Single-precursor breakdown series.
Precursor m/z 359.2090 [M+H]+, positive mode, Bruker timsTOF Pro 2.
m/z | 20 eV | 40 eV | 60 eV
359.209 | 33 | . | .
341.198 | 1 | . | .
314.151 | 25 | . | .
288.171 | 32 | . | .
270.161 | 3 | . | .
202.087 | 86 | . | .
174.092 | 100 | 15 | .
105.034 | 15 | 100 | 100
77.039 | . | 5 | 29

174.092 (C11H12NO+) is most intense at low collision energy but is overtaken by 105.034 (C7H5O+) at high collision energy.
Major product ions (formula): 314.151 C17H20N3O3+; 288.171 C16H22N3O2+; 202.087 C12H12NO2+; 174.092 C11H12NO+; 105.034 C7H5O+; 77.039 C6H5+. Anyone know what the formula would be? C19H26N4O3. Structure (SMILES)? CCNC(=O)N1CCC(NC(=O)C2CCCN2C(=O)c2ccccc2)C1.
